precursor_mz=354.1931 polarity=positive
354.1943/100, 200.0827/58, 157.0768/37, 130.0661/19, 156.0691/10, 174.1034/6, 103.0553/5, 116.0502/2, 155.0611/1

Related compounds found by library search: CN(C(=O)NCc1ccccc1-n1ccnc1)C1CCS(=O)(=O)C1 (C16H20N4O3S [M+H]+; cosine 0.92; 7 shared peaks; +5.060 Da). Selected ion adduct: [M+H]+. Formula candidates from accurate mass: C13H29Cl2N7 (-0.9 ppm), C19H23N5O2 (+1.8 ppm), C15H29ClFN3O3 (-6.6 ppm), C17H22F3N5 (+8.8 ppm); 35 CHNOPSFCl formulas within 10 ppm. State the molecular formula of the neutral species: C19H23N5O2. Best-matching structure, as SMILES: O=C(NCc1ccccc1-n1ccnc1)NCC1CC(=O)N(C2CC2)C1. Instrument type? Bruker timsTOF Pro 2. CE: stepped 20/40/60 eV. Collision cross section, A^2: 179.5.
